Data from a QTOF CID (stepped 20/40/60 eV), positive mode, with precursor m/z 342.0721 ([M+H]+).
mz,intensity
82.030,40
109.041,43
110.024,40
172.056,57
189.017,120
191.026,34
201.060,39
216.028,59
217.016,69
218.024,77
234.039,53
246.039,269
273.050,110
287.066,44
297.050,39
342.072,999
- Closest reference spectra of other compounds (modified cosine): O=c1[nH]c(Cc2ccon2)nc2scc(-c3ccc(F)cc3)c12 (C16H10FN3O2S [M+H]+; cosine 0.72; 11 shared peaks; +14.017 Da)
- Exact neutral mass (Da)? 341.0634
- Formula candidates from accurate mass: C11H20ClF4NS2 (-4.0 ppm), C17H12FN3O2S (+4.1 ppm), C9H19F3NO5PS (-7.5 ppm), C11H14ClF6NO2 (+9.1 ppm); 98 CHNOPSFCl formulas within 10 ppm
- Elemental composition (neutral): C17H12FN3O2S
- Parent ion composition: C17H13FN3O2S+
- Determine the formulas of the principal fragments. 273.050 C14H10FN2OS+
- Output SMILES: Cc1sc2nc(Cc3ccon3)[nH]c(=O)c2c1-c1ccc(F)cc1
